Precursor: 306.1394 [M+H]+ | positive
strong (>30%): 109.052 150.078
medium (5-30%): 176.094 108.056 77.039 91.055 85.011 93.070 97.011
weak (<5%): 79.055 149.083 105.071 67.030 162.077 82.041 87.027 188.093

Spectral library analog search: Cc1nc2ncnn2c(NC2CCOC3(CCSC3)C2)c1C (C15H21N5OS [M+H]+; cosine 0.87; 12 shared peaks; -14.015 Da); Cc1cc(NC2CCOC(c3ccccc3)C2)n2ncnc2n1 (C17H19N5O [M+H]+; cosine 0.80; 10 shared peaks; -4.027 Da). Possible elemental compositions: C19H16FN3 (-2.3 ppm), C14H19N5OS (+3.6 ppm), C16H17F2N3O (-6.0 ppm), C8H22Cl2FN7 (+7.7 ppm), C13H18F3N3O2 (-9.8 ppm); 28 CHNOPSFCl formulas within 10 ppm. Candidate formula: C14H19N5OS. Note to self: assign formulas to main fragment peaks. 176.094 C8H10N5+, 150.078 C6H8N5+, 77.039 C6H5+. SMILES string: Cc1cc(NC2CCOC3(CCSC3)C2)n2ncnc2n1. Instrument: Bruker timsTOF Pro 2. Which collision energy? 60 eV. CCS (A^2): 176.4.
